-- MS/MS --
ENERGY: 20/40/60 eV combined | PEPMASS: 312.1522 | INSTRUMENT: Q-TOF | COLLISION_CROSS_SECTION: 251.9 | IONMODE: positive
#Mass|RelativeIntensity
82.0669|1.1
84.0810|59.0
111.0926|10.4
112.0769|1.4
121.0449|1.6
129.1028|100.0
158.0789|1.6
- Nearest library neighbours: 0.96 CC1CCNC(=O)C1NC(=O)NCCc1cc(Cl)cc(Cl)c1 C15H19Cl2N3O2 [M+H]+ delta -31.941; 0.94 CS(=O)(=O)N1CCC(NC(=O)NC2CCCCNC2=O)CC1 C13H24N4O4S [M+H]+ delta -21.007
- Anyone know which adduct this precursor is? [M+H]+
- Formulas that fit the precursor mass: C15H19F2N3O2 (+1.3 ppm), C12H20F3N3O3 (-2.4 ppm), C10H19F6N3O (+5.4 ppm), C10H22FN5O3S (+7.0 ppm); 27 CHNOPSFCl formulas within 10 ppm
- Which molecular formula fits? C15H19F2N3O2
- The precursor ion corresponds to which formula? C15H20F2N3O2+
- Candidate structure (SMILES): C1(NC(=O)NCCc2cc(F)ccc2F)C(=O)NCCC1C
- Compound: 1-[2-(2,5-difluorophenyl)ethyl]-3-(4-methyl-2-oxopiperidin-3-yl)urea
